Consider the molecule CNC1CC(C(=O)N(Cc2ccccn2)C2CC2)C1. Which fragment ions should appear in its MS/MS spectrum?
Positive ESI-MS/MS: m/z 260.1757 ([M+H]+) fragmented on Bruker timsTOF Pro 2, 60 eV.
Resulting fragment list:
65.039 (22), 68.049 (9), 69.057 (8), 80.050 (10), 84.081 (46), 92.050 (100), 93.057 (77), 117.058 (22)
Ion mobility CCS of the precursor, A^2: 160.6
